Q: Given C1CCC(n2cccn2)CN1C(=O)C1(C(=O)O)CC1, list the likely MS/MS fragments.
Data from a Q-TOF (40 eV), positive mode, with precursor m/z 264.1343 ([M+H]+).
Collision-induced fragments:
high: 84.0810 [C5H10N+] 95.0130 [C5H3O2+] 113.0239 [C5H5O3+] | mid: 82.0649 [C5H8N+] 97.0289 [C5H5O2+] 110.0601 [C6H8NO+] | low: 85.0283 [C4H5O2+]
Collision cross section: 152.6
